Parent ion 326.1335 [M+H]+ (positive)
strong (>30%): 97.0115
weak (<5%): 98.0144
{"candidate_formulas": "C14H19N3O6 (-3.6 ppm), C18H19N3OS (+4.1 ppm), C8H17F2N9OS (+5.4 ppm), C13H19F4N3S (+8.1 ppm), C11H16FN9S (+8.9 ppm); 46 CHNOPSFCl formulas within 10 ppm", "formula": "C18H19N3OS", "precursor_ion": "C18H20N3OS+", "fragments": "97.0115 C5H5S+", "smiles": "CC(c1nnc(-c2ccccc2)o1)N(Cc1ccsc1)C1CC1", "instrument": "Bruker timsTOF Pro 2", "collision_energy": "60 eV"}
